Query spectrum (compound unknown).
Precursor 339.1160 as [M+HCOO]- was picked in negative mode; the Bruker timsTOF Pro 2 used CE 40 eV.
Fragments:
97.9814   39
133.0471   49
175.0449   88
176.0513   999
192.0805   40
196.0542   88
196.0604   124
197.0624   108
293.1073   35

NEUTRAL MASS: 294.1180
PRECURSOR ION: C16H17F2N2O4-
FORMULA: C15H16F2N2O2
SMILES: Fc1cc(F)ccc1C1CC1C(=O)N1CC(C)(C(N)=O)C1
